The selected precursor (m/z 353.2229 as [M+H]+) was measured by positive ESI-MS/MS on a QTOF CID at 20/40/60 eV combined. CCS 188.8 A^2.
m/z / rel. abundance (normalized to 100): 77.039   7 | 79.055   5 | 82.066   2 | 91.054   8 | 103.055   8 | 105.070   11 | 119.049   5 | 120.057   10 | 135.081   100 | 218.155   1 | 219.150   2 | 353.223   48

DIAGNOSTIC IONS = 91.054 = benzyl/tropylium, 77.039 = phenyl
FORMULA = C22H28N2O2
RDBE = 10
SMILES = COc1cc(CN2CCC(NC(=O)c3ccccc3C)CC2)ccc1C
